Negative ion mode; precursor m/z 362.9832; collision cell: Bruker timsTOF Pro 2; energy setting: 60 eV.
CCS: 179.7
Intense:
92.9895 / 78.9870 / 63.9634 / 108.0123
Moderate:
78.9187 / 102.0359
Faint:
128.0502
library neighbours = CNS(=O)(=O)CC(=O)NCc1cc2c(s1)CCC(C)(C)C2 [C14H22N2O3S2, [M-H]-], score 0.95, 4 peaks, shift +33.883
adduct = [M-H]-
formula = C12H14BrFN2O3S
precursor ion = C12H13BrFN2O3S-
groups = amide, sulfonamide, benzene ring, aryl fluoride, aryl bromide
smiles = CNS(=O)(=O)CC(=O)NC1CC1c1ccc(Br)c(F)c1
